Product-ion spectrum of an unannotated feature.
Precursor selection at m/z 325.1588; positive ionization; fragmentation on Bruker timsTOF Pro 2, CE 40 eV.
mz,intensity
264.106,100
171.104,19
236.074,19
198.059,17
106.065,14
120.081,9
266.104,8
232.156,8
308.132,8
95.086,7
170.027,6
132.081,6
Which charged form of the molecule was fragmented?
[M+H]+
Can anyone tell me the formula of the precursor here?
C16H25N2O3S+
Fragment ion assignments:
264.106 C14H18NO2S+; 236.074 C12H14NO2S+; 198.059 C9H12NO2S+; 171.104 C12H13N+; 106.065 C7H8N+
Anyone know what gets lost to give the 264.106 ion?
C2H7NO
Which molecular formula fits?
C16H24N2O3S
Top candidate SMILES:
CCS(=O)(=O)c1ccc(N2CCCC(CCC(N)=O)C2)cc1
